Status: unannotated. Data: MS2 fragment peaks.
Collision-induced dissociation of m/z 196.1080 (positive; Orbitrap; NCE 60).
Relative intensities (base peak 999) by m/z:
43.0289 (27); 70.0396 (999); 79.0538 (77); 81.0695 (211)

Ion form [M+H]+; neutral M computed as 196.1080 - 1.0073 = 195.1007.
Which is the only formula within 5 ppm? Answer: C9H13N3O2 (-0.3 ppm, RDBE 5).
Fragment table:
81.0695 C6H9+, loss of C3H5N3O2
79.0538 C6H7+, loss of C3H7N3O2
70.0396 C2H4N3+, loss of C7H10O2
Bond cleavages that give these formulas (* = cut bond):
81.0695 *C1CCCCC1*
79.0538 *C1CCCCC1*
70.0396 *n1cncn1
Taken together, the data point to O=C(O)C1CCCCC1n1cncn1 (C9H13N3O2).
